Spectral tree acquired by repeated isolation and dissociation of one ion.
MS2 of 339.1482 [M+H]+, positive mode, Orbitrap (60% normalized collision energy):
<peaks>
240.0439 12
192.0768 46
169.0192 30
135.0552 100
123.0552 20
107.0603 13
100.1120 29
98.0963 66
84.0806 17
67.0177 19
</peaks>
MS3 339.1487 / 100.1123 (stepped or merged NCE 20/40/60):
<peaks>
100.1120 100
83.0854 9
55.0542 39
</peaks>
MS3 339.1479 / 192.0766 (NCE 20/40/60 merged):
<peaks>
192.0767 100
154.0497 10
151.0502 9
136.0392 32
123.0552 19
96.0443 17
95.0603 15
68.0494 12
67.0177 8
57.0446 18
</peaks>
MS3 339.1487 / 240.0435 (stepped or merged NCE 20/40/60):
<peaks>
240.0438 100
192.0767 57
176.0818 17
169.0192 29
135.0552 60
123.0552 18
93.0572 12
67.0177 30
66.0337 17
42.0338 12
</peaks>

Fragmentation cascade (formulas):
C15H23N4O3S+, minus C9H9N3O3S gives C6H14N+
C15H23N4O3S+, minus C6H13N gives C9H10N3O3S+
Q: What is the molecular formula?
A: C15H22N4O3S
Q: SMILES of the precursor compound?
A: Cc1nnc(-c2c(C)[nH]c(C)c2S(=O)(=O)N2CCCC(C)C2)o1
Q: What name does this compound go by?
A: 1-{[2,5-dimethyl-4-(5-methyl-1,3,4-oxadiazol-2-yl)-1H-pyrrol-3-yl]sulfonyl}-3-methylpiperidine
